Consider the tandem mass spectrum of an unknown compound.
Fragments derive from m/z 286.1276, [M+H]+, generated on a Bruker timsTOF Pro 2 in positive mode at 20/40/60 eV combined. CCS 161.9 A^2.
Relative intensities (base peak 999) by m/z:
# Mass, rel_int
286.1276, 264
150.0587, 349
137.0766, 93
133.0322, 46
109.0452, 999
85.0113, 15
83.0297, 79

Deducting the [M+H]+ adduct from the precursor gives 286.1276 - 1.0073 = 285.1203 Da.
Taking C14H20FNO2S from the 20 candidates at 10 ppm (+1.6 ppm error, RDBE 5).
Product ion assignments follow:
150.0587 C5H12NO2S+, loss of C9H9F
137.0766 C9H10F+, loss of C5H11NO2S
133.0322 C5H9O2S+, loss of C9H12FN
109.0452 C7H6F+, loss of C7H15NO2S; fluorobenzyl
Which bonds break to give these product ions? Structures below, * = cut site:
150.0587 *NCC1CCCS1(=O)=O
137.0766 *C(C)Cc1ccccc1F
133.0322 *CC1CCCS1(=O)=O
109.0452 *Cc1ccccc1F
Annotation: CC(Cc1ccccc1F)NCC1CCCS1(=O)=O, C14H20FNO2S
